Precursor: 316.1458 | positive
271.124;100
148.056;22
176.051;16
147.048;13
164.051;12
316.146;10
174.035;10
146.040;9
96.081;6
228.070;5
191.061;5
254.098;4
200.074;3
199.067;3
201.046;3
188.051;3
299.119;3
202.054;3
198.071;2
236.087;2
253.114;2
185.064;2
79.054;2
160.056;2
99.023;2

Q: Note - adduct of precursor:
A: [M+H]+
Q: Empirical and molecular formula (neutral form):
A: C17H18FN3O2
Q: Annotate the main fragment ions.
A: 271.124 C16H16FN2O+; 176.051 C10H7FNO+; 148.056 C9H7FN+
Q: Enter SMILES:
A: NC(=O)C1(NC(=O)c2cnc3ccc(F)cc3c2)CCCCC1
Q: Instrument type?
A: Orbitrap ID-X, MSn scans merged into one pseudo-MS2
Q: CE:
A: NCE 20/30/40/60 merged
